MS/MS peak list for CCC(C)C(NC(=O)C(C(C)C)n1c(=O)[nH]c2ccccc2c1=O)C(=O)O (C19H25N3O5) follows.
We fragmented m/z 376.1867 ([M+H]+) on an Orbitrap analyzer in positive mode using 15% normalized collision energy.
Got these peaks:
Abundant (above 30% of base peak): 245.092 [C13H13N2O3+] / 217.097 [C12H13N2O2+] | Less abundant (5-30%): 132.102 [C6H14NO2+] | Low abundance (below 5%): 86.096 [C5H12N+]
